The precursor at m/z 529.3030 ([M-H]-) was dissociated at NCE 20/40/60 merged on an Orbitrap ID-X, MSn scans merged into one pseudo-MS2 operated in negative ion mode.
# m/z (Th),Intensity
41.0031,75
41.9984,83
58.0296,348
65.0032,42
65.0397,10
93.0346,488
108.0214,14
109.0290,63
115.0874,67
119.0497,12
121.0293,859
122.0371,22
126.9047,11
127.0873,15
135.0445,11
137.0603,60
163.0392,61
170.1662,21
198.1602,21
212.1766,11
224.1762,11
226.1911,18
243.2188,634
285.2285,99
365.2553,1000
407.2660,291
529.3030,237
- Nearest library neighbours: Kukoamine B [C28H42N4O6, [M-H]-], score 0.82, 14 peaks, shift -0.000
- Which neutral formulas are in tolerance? C28H42N4O6 (-0.3 ppm), C30H47N2O2PS (+1.3 ppm), C36H44ClF (-2.4 ppm), C22H47ClN4O8 (+3.8 ppm); 90 CHNOPSFCl formulas within 5 ppm
- Elemental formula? C28H42N4O6
- Identify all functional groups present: amide; phenol; secondary amine; benzene ring
- Propose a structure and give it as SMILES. O=C(CCc1ccc(O)c(O)c1)NCCCNCCCCNCCCNC(=O)CCc1ccc(O)c(O)c1
- Name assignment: Kukoamine A
